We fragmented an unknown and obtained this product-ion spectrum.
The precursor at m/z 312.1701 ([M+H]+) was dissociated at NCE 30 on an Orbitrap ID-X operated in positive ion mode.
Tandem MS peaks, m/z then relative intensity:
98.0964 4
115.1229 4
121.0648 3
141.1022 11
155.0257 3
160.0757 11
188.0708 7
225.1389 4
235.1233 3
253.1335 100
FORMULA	C18H21N3O2
SMILES	C1CCC(NC(=O)c2cc(C)c3ccccc3n2)(C(=O)NC)C1
